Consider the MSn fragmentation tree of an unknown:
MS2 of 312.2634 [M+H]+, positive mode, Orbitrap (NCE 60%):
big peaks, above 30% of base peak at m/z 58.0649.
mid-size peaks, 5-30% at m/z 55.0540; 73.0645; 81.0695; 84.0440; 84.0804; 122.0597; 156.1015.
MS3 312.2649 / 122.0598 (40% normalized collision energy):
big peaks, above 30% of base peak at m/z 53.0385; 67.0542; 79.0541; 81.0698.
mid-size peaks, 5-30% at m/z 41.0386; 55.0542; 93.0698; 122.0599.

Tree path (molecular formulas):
C17H34N3O2+, minus C10H26N2O gives C7H8NO+
- Give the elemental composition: C17H33N3O2
- Structure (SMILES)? CC1CN(C(=O)NC2CC(C)(C)NC(C)(C)C2)CC(C)(C)O1
- Identify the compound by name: 2,2,6-trimethyl-N-(2,2,6,6-tetramethylpiperidin-4-yl)morpholine-4-carboxamide
